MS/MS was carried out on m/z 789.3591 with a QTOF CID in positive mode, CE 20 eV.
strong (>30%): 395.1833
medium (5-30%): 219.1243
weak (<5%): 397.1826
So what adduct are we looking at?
[2M+H]+
Elemental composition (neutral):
C20H22N6O3
What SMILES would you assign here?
COc1ccc(-c2noc(CN3CCN(C(=O)c4cnc(C)cn4)CC3)n2)cc1
